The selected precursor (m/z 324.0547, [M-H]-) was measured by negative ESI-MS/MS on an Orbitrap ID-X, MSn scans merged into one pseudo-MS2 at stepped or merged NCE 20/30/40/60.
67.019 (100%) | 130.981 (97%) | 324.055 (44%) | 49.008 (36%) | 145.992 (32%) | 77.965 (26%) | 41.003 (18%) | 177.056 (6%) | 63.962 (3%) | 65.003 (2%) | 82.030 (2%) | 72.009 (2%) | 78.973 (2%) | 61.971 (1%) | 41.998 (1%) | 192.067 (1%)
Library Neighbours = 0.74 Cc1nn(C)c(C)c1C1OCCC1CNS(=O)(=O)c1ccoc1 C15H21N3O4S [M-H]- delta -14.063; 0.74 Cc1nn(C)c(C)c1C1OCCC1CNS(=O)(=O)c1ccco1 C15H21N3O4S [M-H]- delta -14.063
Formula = C14H15NO6S
Smiles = COc1cccc(CC(NS(=O)(=O)c2ccoc2)C(=O)O)c1
